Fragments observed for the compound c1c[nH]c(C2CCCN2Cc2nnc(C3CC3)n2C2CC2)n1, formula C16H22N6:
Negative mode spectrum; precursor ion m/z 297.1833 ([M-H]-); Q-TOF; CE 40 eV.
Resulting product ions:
#peak_mz  Abund
81.046  43
93.045  11
106.053  15
107.062  37
117.047  6
122.073  6
134.074  11
136.087  100
137.082  6
148.089  9
257.153  40
Ion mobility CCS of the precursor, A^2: 172.5
